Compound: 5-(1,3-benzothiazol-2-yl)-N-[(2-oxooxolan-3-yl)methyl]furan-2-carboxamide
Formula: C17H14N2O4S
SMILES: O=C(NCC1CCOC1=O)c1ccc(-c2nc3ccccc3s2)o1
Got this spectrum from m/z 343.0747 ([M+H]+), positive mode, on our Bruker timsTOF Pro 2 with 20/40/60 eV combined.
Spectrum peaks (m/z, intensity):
Mz <- c(172.022, 228.012, 343.075, 245.039, 174.027, 145.011, 99.044, 109.045, 202.033, 128.050, 230.010, 200.017)
i <- c(100, 83, 56, 24, 10, 9, 6, 6, 6, 5, 5, 5)
label <- c("C10H6NS+", "C12H6NO2S+", "C17H15N2O4S+", "C12H9N2O2S+", NA, NA, "C5H7O2+", NA, "C11H8NOS+", NA, NA, "C11H6NOS+")
CCS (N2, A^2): 174.1
